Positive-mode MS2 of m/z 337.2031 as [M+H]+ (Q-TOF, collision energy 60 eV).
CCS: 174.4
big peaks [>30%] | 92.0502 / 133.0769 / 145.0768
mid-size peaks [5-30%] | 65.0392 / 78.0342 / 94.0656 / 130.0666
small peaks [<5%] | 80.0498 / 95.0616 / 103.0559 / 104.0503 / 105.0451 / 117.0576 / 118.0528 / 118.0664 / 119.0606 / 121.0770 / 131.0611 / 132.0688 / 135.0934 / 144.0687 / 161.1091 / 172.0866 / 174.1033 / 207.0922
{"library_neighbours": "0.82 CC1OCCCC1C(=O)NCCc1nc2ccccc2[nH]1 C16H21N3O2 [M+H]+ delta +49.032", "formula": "C20H24N4O", "smiles": "Cc1nc2ccccn2c1CN(Cc1cccnc1)CC1CCCO1"}
